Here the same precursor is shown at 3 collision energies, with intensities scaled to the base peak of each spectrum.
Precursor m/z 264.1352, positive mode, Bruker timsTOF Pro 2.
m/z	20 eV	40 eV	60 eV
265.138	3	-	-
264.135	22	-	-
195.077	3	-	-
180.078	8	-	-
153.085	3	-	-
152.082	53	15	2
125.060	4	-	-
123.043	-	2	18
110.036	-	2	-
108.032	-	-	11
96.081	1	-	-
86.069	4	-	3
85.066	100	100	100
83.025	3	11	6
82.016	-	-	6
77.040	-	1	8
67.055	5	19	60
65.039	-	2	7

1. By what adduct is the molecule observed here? [M+H]+
2. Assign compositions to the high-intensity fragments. 152.082 C7H10N3O+; 108.032 C5H4N2O+; 85.066 C5H9O+; 83.025 C3H3N2O+; 67.055 C5H7+
3. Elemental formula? C13H17N3O3
4. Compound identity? 5-(oxan-2-yl)-3-(2-propyl-1,3-oxazol-4-yl)-1,2,4-oxadiazole
5. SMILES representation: CCCc1nc(-c2noc(C3CCCCO3)n2)co1
